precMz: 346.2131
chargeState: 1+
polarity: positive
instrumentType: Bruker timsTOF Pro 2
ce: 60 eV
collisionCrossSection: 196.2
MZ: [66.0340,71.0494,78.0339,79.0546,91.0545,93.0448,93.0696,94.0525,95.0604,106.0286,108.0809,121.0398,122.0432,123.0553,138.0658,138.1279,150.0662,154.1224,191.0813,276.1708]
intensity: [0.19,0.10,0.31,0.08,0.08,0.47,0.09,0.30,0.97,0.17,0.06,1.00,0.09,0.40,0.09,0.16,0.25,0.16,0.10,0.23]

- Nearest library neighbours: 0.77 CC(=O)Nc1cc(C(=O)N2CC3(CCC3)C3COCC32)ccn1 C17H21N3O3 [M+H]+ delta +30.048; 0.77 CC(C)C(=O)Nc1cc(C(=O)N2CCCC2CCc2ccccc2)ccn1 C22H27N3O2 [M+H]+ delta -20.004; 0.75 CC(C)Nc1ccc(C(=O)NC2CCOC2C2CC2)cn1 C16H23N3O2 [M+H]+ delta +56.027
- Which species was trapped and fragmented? [M+H]+
- Candidate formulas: C12H27N9OS (-0.3 ppm), C19H27N3O3 (+1.7 ppm), C16H31N3O3S (-8.1 ppm); 27 CHNOPSFCl formulas within 10 ppm
- Predicted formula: C19H27N3O3
- Translate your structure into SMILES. CC(C)C(=O)Nc1cc(C(=O)N2CCC(C3CCCO3)CC2)ccn1
